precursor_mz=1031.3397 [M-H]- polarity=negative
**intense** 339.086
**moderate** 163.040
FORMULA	C49H60O24
PRECURSOR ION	C49H59O24-
FRAGMENTS	163.040 C9H7O3-
CLASS	Flavonoid glycosides
SMILES	C1OC(c2c(O)cc(OC3OC(C)C(OC4OC(C)C(O)C(O)C4OC(C)=O)C(O)C3OC(=O)C=Cc3ccc(O)cc3)c(C(=O)CCc3ccc(O)cc3)c2O)C(OC2OC(C)C(O)C(O)C2O)C(O)C1O
INSTRUMENT	Orbitrap ID-X
COLLISION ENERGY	20% (normalized)
